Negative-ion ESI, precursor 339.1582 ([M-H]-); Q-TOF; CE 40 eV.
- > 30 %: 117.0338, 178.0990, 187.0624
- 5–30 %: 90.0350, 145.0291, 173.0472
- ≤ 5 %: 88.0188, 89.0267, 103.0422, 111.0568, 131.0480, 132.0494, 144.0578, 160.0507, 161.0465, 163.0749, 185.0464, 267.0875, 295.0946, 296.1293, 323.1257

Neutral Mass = 340.1648
Precursor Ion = C17H19N6O2-
Fragments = 187.0624 C9H7N4O-, 178.0990 C9H12N3O-, 173.0472 C8H5N4O-
Formula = C17H20N6O2
Rdbe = 11
Groups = amide, methoxy, benzene ring, pyrrolidine, pyrazole
Name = 5-[2-(5-methoxy-1,3-dimethyl-1H-pyrazol-4-yl)pyrrolidine-1-carbonyl]-1H-1,2,3-benzotriazole
Smiles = COc1c(C2CCCN2C(=O)c2ccc3[nH]nnc3c2)c(C)nn1C
